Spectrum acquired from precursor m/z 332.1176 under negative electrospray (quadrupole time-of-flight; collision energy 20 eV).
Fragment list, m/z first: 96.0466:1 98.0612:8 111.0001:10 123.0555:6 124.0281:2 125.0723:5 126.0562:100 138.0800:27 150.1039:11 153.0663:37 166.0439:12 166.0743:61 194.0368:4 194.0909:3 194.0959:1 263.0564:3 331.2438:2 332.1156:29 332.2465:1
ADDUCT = [M-H]-
PRECURSOR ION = C17H19ClN3O2-
FRAGMENTS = 166.0439 C9H9ClN-; 153.0663 C7H9N2O2-; 150.1039 C8H12N3-; 125.0723 C6H9N2O-; 123.0555 C6H7N2O-; 111.0001 C6H4Cl-
FORMULA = C17H20ClN3O2
RDBE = 9
GROUPS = urea, benzene ring, aryl chloride
SMILES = o1nc(C)c(NC(=O)N2CCC2c2ccc(Cl)cc2)c1C(C)C
